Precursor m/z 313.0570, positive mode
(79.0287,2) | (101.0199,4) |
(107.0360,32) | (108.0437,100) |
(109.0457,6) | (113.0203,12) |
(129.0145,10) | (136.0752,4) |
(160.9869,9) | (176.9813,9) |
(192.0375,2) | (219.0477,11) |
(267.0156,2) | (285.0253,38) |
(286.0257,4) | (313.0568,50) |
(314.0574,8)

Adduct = [M+H]+
Formula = C12H10F2N4O2S
Smiles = c1(F)cccc(F)c1S(=O)(=O)Nc1c(C#N)cnn1CC
Name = N-(4-cyano-1-ethyl-1H-pyrazol-5-yl)-2,6-difluorobenzene-1-sulfonamide
Instrument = Bruker timsTOF Pro 2
Collision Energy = stepped 20/40/60 eV
Ccs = 162.1
